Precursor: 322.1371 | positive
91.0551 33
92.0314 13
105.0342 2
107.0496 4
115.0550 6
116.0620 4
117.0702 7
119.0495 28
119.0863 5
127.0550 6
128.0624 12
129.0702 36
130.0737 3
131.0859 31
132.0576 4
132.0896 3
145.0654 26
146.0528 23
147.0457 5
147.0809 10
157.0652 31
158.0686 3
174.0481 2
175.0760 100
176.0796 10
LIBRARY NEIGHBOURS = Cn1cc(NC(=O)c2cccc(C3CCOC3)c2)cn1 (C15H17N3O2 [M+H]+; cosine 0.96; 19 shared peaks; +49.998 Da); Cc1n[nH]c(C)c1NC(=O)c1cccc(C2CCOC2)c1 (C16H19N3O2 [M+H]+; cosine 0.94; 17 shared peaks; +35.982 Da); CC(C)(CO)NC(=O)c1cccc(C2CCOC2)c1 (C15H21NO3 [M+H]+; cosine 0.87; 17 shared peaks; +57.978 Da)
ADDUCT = [M+H]+
CANDIDATE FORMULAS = C16H17F2N3O2 (+2.9 ppm), C8H22ClF2N7S (-4.9 ppm), C13H21F2N3O2S (-7.6 ppm); 41 CHNOPSFCl formulas within 10 ppm
FORMULA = C16H17F2N3O2
SMILES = O=C(Nc1cnn(CC(F)F)c1)c1cccc(C2CCOC2)c1
INSTRUMENT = Bruker timsTOF Pro 2
COLLISION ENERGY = 40 eV
CCS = 181.3
